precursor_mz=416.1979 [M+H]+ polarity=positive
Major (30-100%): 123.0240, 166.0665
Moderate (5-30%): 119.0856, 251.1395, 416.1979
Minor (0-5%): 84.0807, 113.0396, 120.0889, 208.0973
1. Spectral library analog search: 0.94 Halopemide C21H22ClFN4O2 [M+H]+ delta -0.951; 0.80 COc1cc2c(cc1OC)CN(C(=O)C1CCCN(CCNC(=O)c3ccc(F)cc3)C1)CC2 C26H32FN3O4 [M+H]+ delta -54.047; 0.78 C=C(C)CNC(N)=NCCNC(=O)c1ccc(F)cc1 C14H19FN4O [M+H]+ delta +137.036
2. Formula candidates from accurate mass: C22H26FN3O4 (-0.3 ppm), C13H28F2N7O4P (-0.5 ppm), C25H25N3O3 (+2.5 ppm); 55 CHNOPSFCl formulas within 5 ppm
3. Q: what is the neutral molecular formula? C22H26FN3O4
4. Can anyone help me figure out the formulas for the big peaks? 251.1395 C13H19N2O3+, 166.0665 C9H9FNO+, 123.0240 C7H4FO+
5. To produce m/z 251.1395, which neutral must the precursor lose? C9H8FNO
6. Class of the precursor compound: Organoheterocyclic compounds > Diazinanes > Piperazines
7. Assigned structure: O=C(NCCN1CCN(c2cccc3c2OCC(CO)O3)CC1)c1ccc(F)cc1
8. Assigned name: Flesinoxan
9. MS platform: Orbitrap ID-X
10. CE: merged NCE 20/45/60
